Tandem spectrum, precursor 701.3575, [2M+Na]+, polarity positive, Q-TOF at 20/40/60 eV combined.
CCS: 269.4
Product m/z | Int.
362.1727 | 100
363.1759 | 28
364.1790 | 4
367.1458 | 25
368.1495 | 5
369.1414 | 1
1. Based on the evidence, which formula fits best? C21H25NO3
